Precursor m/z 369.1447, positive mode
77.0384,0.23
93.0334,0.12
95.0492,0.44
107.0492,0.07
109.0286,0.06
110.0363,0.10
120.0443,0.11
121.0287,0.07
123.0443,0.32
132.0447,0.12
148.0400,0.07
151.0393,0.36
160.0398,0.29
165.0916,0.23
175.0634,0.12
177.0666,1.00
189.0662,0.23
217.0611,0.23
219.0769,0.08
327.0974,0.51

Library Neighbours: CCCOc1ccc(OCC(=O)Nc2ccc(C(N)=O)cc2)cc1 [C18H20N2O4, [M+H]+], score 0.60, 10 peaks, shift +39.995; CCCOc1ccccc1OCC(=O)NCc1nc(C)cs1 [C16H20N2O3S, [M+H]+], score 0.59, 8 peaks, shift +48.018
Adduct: [M+H]+
Formula: C20H20N2O5
Neutral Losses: C3H6 (propene) to 327.0974
Smiles: CCCOc1ccccc1OCC(=O)Nc1ccc2c(c1)C(=O)N(C)C2=O
Instrument: Bruker timsTOF Pro 2
Collision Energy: stepped 20/40/60 eV
Ccs: 193.9
